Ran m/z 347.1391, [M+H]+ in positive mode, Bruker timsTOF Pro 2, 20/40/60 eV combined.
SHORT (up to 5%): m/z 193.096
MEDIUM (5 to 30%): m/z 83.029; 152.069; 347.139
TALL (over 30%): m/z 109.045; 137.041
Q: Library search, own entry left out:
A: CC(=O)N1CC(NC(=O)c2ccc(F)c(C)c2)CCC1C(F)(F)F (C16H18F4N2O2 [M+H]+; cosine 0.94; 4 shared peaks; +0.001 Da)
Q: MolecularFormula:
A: C16H18F4N2O2
Q: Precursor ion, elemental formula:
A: C16H19F4N2O2+
Q: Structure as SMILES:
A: CC(=O)NC1CCC(C(F)(F)F)N(C(=O)c2cc(C)cc(F)c2)C1
